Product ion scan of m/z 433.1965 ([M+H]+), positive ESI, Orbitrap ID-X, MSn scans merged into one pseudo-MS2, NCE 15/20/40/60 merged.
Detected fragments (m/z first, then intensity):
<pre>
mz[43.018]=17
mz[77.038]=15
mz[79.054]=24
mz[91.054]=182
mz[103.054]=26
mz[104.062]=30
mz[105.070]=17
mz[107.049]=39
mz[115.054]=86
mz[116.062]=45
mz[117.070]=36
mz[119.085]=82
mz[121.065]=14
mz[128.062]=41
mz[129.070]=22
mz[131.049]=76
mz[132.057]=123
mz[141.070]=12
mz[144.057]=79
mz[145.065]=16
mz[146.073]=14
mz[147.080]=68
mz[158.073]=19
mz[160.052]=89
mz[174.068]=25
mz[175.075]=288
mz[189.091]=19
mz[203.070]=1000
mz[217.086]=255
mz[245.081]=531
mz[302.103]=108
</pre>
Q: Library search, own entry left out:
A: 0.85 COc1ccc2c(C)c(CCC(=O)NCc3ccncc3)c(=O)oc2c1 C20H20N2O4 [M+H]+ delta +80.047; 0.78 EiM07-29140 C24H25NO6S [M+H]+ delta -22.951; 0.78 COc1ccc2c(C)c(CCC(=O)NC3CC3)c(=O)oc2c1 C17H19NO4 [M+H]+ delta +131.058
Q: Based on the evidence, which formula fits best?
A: C22H28N2O7
Q: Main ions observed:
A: 245.081 C14H13O4+, 203.070 C12H11O3+, 175.075 C11H11O2+
Q: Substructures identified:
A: carboxylic acid; amide; phenol; benzene ring
Q: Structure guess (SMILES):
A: Cc1c(CCC(=O)NCC(=O)NC(CC(C)C)C(=O)O)c(=O)oc2c(C)c(O)ccc12
Q: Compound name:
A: EiM07-28458
